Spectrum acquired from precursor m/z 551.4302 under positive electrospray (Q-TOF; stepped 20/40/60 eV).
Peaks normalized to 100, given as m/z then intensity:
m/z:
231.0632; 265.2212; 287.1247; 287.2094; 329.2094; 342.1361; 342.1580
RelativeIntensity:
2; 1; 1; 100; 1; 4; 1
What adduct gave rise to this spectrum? [2M+Na]+
Monoisotopic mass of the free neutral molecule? 264.2202
What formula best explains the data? C16H28N2O
Formula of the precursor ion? C32H56N4NaO2+
Interpreted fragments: 287.2094 C16H28N2NaO+
